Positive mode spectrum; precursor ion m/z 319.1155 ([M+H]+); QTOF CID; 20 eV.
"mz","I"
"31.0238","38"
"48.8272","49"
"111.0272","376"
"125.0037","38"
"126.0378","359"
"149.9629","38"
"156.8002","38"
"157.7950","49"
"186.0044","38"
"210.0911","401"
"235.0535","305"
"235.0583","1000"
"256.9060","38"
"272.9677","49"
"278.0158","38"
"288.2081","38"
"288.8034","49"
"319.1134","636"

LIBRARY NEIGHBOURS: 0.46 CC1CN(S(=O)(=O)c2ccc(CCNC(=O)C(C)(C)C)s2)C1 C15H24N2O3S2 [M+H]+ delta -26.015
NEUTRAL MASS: 318.1072
FORMULA: C13H22N2O3S2
FRAGMENTS: 235.0583 C8H15N2O2S2+; 186.0044 C7H8NOS2+; 126.0378 C6H8NS+; 111.0272 C6H7S+
SMILES: CN(C)S(=O)(=O)c1ccc(CCNC(=O)C(C)(C)C)s1
